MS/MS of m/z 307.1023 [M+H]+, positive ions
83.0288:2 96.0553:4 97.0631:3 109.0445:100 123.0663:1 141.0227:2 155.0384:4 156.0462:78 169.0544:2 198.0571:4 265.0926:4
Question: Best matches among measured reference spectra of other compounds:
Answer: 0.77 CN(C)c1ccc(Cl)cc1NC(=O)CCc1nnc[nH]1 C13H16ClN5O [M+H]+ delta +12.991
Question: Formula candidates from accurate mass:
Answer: C14H15FN4OS (-0.1 ppm), C8H14F4N4O4 (-0.3 ppm), C15H21Cl2FO (-1.1 ppm), C12H17F2N2O3P (+1.8 ppm), C8H15ClN8O3 (-1.8 ppm); 28 CHNOPSFCl formulas within 5 ppm
Question: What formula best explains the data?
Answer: C14H15FN4OS
Question: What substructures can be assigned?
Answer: amide, thioether, benzene ring, aryl fluoride
Question: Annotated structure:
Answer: CC(=O)N1CCCn2c(SCc3ccc(F)cc3)nnc21
Question: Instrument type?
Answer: Orbitrap ID-X
Question: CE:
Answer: 60% (normalized)
